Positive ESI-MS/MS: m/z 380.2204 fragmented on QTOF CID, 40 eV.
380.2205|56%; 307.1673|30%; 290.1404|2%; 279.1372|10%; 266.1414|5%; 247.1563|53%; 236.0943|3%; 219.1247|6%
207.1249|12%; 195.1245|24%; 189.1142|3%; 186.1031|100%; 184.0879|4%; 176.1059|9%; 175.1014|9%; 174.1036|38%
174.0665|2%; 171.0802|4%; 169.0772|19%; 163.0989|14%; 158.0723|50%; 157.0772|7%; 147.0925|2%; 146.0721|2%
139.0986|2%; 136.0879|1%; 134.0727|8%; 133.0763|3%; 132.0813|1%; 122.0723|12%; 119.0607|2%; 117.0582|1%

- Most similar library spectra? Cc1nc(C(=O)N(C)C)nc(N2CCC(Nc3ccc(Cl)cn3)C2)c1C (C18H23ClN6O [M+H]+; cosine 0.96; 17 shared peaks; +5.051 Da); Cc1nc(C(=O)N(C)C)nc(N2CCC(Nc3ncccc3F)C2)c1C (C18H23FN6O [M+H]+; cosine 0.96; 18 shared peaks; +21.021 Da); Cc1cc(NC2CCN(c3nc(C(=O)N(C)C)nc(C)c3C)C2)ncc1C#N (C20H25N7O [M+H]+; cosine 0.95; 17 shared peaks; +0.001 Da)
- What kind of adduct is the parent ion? [M+H]+
- Possible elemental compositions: C19H38ClNS2 (-0.8 ppm), C12H29F4N7S (-2.6 ppm), C20H25N7O (+2.8 ppm), C16H30F5NO3 (-3.9 ppm), C17H31F2N3O2S (+6.9 ppm); 41 CHNOPSFCl formulas within 10 ppm
- Formula: C20H25N7O
- Formula, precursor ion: C20H26N7O+
- Loss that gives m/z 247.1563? C7H7N3
- Total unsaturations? 12
- Structure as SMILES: Cc1cc(C#N)cc(NC2CCN(c3nc(C(=O)N(C)C)nc(C)c3C)C2)n1
